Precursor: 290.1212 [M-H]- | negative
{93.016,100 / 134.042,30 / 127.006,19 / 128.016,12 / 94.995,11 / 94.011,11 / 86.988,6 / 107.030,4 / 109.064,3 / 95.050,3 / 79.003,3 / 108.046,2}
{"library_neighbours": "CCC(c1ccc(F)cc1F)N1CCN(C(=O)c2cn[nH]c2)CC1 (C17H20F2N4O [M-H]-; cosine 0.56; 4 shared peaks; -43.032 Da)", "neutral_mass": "291.1282", "candidate_formulas": "C11H22ClN5S (+0.1 ppm), C13H19F2NO4 (+0.9 ppm), C13H20ClF2N3 (-10.0 ppm); 21 CHNOPSFCl formulas within 10 ppm", "formula": "C13H19F2NO4", "precursor_ion": "C13H18F2NO4-", "fragments": "134.042 C5H6F2NO-, 128.016 C5H3FNO2-, 94.011 C2H2F2NO-, 93.016 C3H3F2O-, 86.988 C3FO2-", "rdbe": "4", "groups": "lactone, amide, alcohol", "smiles": "C1CCCCC1(O)C(F)(F)C(=O)NC1(C)CCOC1=O", "name": "2,2-difluoro-2-(1-hydroxycyclohexyl)-N-(3-methyl-2-oxooxolan-3-yl)acetamide", "instrument": "Bruker timsTOF Pro 2", "collision_energy": "60 eV", "ccs": "162.0"}
